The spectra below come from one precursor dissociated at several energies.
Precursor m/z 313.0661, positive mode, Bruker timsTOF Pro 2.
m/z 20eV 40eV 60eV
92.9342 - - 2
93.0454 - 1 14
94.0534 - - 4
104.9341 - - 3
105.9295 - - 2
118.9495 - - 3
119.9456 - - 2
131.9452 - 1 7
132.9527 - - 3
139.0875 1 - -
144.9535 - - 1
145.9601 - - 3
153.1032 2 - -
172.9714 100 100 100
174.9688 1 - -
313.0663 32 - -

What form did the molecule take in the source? [M+H]+
Write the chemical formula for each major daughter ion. 172.9714 C5H6BrN2+, 93.0454 C5H5N2+
What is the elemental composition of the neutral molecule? C12H17BrN4O
In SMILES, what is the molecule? Cn1ncc(Br)c1CN1CCCC2C(=O)NCC21
